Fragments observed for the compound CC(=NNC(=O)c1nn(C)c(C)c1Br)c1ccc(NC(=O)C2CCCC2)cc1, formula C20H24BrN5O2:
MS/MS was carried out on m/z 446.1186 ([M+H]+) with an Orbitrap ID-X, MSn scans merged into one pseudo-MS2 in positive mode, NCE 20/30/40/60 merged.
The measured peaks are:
41.0385, 0.02 <C3H5+> / 56.0494, 0.06 <C3H6N+> / 65.0384, 0.18 <C5H5+> / 67.0540, 0.04 <C5H7+> / 69.0697, 0.21 <C5H9+> / 92.0493, 0.14 <C6H6N+> / 94.0649, 0.02 <C6H8N+> / 95.0489, 0.14 <C6H7O+> / 133.0758, 0.25 <C8H9N2+> / 134.0598, 0.09 <C8H8NO+> / 188.1069, 0.02 <C12H14NO+> / 200.9656, 0.11 <C6H6BrN2O+> / 218.9764, 0.07 / 229.1334, 1.00 <C14H17N2O+> / 446.1176, 0.24 <C20H25BrN5O2+>.
